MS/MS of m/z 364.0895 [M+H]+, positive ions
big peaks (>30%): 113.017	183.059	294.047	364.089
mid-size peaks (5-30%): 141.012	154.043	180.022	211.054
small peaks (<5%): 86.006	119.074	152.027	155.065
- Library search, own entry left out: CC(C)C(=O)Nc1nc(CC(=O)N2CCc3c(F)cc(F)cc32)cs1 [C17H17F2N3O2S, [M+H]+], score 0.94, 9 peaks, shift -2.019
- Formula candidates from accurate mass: C12H13ClF3N7O (0.0 ppm), C14H17Cl2F2N5 (-1.9 ppm), C17H18ClN3O2S (+3.9 ppm), C18H13N5O2S (+8.9 ppm), C10H14F5N5O2S (+9.3 ppm); 118 CHNOPSFCl formulas within 10 ppm
- Based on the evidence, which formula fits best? C17H18ClN3O2S
- Main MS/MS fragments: 294.047 C13H13ClN3OS+; 183.059 C8H11N2OS+; 113.017 C4H5N2S+
- Suggested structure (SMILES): CC(C)C(=O)Nc1nc(CC(=O)N2CCc3ccc(Cl)cc32)cs1
- Name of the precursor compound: N-{4-[2-(6-chloro-2,3-dihydro-1H-indol-1-yl)-2-oxoethyl]-1,3-thiazol-2-yl}-2-methylpropanamide
- Instrument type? Bruker timsTOF Pro 2
- Which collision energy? 20/40/60 eV combined
- Collision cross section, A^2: 191.3
